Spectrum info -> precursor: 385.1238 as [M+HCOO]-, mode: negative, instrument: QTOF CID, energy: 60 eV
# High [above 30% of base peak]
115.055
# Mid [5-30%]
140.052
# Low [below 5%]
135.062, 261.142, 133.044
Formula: C16H21FN2O3S
Precursor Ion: C17H22FN2O5S-
Fragments: 135.062 C9H8F-; 115.055 C9H7-
Name: 4-(2-fluorophenyl)-N-(1-methanesulfonylpiperidin-3-yl)but-3-enamide
Smiles: CS(=O)(=O)N1CCCC(NC(=O)CC=Cc2ccccc2F)C1
